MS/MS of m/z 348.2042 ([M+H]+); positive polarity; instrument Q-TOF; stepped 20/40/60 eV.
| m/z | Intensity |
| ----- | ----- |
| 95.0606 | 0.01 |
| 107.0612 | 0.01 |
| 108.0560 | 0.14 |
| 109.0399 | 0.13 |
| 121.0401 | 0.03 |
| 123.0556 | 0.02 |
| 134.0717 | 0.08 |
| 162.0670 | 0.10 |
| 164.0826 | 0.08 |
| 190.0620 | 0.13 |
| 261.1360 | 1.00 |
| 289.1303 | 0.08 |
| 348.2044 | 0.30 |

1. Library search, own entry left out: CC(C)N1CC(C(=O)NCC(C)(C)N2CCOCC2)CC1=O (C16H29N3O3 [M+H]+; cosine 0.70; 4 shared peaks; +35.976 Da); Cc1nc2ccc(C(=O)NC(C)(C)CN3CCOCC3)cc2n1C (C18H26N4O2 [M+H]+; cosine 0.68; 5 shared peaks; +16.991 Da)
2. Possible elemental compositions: C15H30N3O4P (-1.4 ppm), C17H25N5O3 (+3.4 ppm), C15H27F2N5S (+4.0 ppm), C14H29ClF3N3O (+5.2 ppm), C16H29NO7 (+7.3 ppm); 24 CHNOPSFCl formulas within 10 ppm
3. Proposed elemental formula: C17H25N5O3
4. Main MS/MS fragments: 261.1360 C13H17N4O2+, 190.0620 C9H8N3O2+, 109.0399 C5H5N2O+
5. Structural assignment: CCN(C)C(=O)C(NC(=O)c1oc(-c2cnn(C)c2)nc1C)C(C)C
